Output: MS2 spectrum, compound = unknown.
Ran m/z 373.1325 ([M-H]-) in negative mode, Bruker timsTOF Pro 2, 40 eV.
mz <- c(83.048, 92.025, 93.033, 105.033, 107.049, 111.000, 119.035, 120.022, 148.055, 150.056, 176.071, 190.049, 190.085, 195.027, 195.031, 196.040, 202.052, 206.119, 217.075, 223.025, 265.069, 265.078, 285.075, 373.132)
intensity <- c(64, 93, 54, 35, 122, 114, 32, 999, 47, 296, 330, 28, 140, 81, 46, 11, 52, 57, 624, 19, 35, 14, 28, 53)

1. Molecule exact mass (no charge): 374.1397
2. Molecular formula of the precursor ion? C20H22ClN2O3-
3. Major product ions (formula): 190.085 C11H12NO2-, 176.071 C10H10NO2-, 150.056 C8H8NO2-
4. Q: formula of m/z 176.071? C10H10NO2-
5. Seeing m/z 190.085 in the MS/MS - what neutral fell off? C9H10ClNO
6. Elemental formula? C20H23ClN2O3
7. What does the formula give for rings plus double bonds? 10
8. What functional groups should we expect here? amide, methoxy, benzene ring, aryl chloride
9. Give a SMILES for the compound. COc1ccc(C(=O)NC(C(=O)NCc2ccccc2Cl)C(C)C)cc1
